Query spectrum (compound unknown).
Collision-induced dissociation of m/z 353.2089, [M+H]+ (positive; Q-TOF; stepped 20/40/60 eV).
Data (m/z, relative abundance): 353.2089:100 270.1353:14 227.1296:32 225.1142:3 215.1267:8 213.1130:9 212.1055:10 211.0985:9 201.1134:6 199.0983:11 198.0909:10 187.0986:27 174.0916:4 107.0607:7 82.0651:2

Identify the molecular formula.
C19H24N6O
Putative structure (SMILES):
CCC(C)(C#N)C(=O)N1CCC(c2nccc(-c3cnn(C)c3)n2)CC1
